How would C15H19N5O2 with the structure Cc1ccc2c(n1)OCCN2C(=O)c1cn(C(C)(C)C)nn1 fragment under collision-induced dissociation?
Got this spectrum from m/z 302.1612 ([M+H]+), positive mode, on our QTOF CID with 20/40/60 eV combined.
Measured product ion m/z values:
{80.050, 76} {81.058, 33} {92.051, 74} {95.062, 40}
{96.020, 242} {106.066, 28} {109.053, 55} {117.046, 43}
{123.092, 44} {133.077, 81} {135.056, 122} {145.077, 38}
{149.072, 79} {151.087, 833} {163.087, 62} {190.098, 75}
{191.085, 55} {218.093, 129} {246.099, 648} {302.162, 999}
CCS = 175.2
